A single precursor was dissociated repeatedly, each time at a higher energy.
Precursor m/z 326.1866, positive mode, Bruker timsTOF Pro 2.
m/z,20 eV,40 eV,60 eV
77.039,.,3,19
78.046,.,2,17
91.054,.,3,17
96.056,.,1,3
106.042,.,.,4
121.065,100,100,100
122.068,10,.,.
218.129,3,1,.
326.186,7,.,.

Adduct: [M+H]+
Fragments: 121.065 C8H9O+, 91.054 C7H7+, 78.046 C6H6+, 77.039 C6H5+
Formula: C19H23N3O2
Smiles: COc1ccc(Cn2nccc2NC(=O)C2CC3CCC2C3)cc1
Name: N-{1-[(4-methoxyphenyl)methyl]-1H-pyrazol-5-yl}bicyclo[2.2.1]heptane-2-carboxamide
